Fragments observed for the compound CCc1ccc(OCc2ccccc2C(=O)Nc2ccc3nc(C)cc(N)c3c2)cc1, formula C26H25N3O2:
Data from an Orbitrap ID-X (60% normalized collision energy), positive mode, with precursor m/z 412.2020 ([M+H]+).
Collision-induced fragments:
above 30% of base peak: [200.0823 [C11H10N3O+]	247.1235 [C17H15N2+]	262.1344 [C17H16N3+]	290.1298 [C18H16N3O+]]
5-30%: [158.0842 [C10H10N2+]	159.0920 [C10H11N2+]	246.1157 [C17H14N2+]	257.1077 [C18H13N2+]	274.1349 [C18H16N3+]]
below 5%: [174.1031 [C10H12N3+]	291.1371]
